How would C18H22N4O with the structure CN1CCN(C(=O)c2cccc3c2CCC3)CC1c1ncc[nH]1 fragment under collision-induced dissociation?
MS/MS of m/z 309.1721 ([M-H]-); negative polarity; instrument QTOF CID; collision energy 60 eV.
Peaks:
pk 91.0310 99 = C5H3N2-
pk 92.0272 342 = C4H2N3-
pk 93.0460 96 = C5H5N2-
pk 105.0353 35 = C7H5O-
pk 106.0439 85
pk 107.0516 999
pk 117.0706 87 = C9H9-
pk 122.0736 478 = C6H8N3-
pk 145.0653 77 = C10H9O-
pk 165.1135 292 = C8H13N4-
pk 209.1058 90
CCS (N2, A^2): 175.6
